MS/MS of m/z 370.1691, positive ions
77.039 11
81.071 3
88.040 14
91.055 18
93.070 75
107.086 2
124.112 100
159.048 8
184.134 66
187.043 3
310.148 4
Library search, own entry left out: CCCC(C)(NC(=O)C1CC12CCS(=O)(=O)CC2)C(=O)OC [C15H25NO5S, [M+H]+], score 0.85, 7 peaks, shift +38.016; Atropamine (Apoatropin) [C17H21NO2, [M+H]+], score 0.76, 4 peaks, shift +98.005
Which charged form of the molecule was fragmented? [M+H]+
Candidate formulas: C18H27NO5S (+2.2 ppm), C16H24ClF4N3 (+6.3 ppm), C15H31NO5S2 (-6.9 ppm); 59 CHNOPSFCl formulas within 10 ppm
So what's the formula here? C18H27NO5S
Assigned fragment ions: 184.134 C10H18NO2+; 124.112 C8H14N+; 93.070 C7H9+
What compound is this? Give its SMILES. COC(=O)C1CC2CCCCC2N1C(=O)C1CC12CCS(=O)(=O)CC2
Which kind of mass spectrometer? Bruker timsTOF Pro 2
Which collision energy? 40 eV
CCS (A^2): 185.5
